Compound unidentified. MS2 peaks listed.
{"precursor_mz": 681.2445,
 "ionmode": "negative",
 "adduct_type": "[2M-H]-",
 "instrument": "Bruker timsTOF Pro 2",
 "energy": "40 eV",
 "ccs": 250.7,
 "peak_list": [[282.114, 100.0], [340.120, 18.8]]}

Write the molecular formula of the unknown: C19H19NO5. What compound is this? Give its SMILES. Cc1cccc2c1CC(NC(=O)c1ccc(OCC(=O)O)cc1)CO2. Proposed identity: 2-{4-[(5-methyl-3,4-dihydro-2H-1-benzopyran-3-yl)carbamoyl]phenoxy}acetic acid.
